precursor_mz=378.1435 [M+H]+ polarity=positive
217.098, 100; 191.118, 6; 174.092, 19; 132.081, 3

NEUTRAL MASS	377.1351
FORMULA	C19H18F3N3O2
FRAGMENTS	217.098 C12H13N2O2+; 191.118 C11H15N2O+; 174.092 C11H12NO+
GROUPS	amide; urea; benzene ring; trifluoromethyl
SMILES	CC(=O)Nc1cccc2c1CCN(C(=O)Nc1ccc(C(F)(F)F)cc1)C2
INSTRUMENT	Bruker timsTOF Pro 2
COLLISION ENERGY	20 eV
CCS	187.0
